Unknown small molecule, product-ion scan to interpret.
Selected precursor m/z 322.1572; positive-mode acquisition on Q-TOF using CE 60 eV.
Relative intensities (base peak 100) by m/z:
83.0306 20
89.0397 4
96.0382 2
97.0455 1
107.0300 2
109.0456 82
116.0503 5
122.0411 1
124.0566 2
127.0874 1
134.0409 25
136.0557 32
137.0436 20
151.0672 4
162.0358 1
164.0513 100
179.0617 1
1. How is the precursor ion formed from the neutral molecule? [M+H]+
2. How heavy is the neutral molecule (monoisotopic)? 321.1489
3. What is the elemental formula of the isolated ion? C16H21FN3O3+
4. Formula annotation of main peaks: 164.0513 C9H7FNO+, 136.0557 C8H7FN+, 134.0409 C8H5FN+, 109.0456 C7H6F+
5. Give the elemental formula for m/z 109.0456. C7H6F+
6. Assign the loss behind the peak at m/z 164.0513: C7H14N2O2
7. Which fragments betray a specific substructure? 109.0456 = fluorobenzyl
8. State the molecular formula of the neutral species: C16H20FN3O3
9. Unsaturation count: 8
10. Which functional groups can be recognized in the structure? ester; methoxy; aniline nitrogen; benzene ring; aryl fluoride
11. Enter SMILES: COC(=O)c1cc(F)c(C)c(NCc2nnc(C(C)(C)C)o2)c1
